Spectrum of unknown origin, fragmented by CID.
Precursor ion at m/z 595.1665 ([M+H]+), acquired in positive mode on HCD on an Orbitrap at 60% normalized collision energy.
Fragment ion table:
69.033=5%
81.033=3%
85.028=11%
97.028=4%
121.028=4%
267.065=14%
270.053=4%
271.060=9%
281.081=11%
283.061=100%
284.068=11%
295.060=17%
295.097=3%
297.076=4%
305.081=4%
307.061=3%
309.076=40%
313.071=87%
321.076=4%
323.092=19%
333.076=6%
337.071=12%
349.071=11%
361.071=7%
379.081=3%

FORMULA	C27H30O15
CLASS	Phenylpropanoids and polyketides > Flavonoids
SMILES	O=c1cc(-c2ccc(O)cc2)oc2cc(O)c(C3OC(CO)C(O)C(O)C3OC3OC(CO)C(O)C(O)C3O)c(O)c12
NAME	Meloside A
